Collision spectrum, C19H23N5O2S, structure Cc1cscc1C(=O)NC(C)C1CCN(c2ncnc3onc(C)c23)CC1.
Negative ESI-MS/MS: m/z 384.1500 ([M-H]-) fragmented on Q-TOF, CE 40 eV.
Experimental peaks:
- Strong [30-100%]: 149.047	161.047
- Medium [5-30%]: 97.012	106.042	122.036	140.017	148.038	216.113	243.126
- Weak [0-5%]: 135.044	147.031
